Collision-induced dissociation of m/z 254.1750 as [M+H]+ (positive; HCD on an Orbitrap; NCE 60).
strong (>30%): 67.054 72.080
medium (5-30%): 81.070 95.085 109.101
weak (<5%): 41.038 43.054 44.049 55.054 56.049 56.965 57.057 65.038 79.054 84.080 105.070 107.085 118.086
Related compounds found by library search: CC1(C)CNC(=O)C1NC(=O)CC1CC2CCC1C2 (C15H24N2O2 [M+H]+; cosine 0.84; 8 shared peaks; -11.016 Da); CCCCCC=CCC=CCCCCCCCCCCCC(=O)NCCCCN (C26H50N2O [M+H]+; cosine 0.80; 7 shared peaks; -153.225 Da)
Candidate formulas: C14H23NO3 (-0.3 ppm), C7H23N7OS (-3.0 ppm), C9H24ClN5O (+3.1 ppm); 6 CHNOPSFCl formulas within 5 ppm
Neutral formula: C14H23NO3
Fragmentation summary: 109.101 C8H13+; 72.080 C4H10N+; 67.054 C5H7+
Enter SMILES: CCC(C(=O)O)N(C)C(=O)CC1CC2CCC1C2
